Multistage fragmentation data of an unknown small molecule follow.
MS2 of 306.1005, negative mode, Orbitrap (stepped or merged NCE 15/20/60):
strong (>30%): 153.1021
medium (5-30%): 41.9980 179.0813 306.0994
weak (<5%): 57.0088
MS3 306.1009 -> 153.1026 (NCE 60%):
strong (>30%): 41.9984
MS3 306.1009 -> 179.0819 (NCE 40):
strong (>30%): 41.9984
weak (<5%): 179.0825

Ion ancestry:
C15H17ClN3O2- -(C7H4ClNO)-> C8H13N2O-
C15H17ClN3O2- -(C6H6ClN)-> C9H11N2O2-
How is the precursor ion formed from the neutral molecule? [M-H]-
Identify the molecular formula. C15H18ClN3O2
Into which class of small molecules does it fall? N-phenylureas
Canonical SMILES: O=C(NNC(=O)C1C2CCCCC21)Nc1ccc(Cl)cc1
